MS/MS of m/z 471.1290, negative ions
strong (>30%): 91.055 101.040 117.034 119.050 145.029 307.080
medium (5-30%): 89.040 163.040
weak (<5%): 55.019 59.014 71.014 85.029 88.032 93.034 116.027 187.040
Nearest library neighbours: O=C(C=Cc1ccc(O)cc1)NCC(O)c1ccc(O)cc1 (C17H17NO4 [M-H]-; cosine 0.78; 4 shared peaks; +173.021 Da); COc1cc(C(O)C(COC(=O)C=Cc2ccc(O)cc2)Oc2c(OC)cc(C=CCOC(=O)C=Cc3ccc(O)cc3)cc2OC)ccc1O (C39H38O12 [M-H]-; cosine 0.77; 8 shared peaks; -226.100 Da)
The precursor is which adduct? [M-H]-
Possible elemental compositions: C24H24O10 (-1.4 ppm), C20H32Cl2F2N2S2 (+2.3 ppm), C21H24N6O3S2 (+2.4 ppm), C18H34Cl2F3O2PS (+3.5 ppm), C23H23Cl2FN6 (+3.7 ppm); 193 CHNOPSFCl formulas within 5 ppm
What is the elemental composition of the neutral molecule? C24H24O10
Molecular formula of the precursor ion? C24H23O10-
Fragment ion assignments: 145.029 C9H5O2-; 119.050 C8H7O-; 117.034 C8H5O-
Assign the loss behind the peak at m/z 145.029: C15H18O8
Anything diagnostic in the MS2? 163.040 = coumarate, 59.014 = acetate or sugar cross-ring ion
Which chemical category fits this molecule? Fatty Acyls / Fatty acyl glycosides
Translate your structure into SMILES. O=C(C=Cc1ccc(O)cc1)OCC1OC(OC(=Cc2ccccc2)C(=O)O)C(O)C(O)C1O
MS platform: Orbitrap ID-X, MSn scans merged into one pseudo-MS2
Energy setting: stepped or merged NCE 20/30/40/60
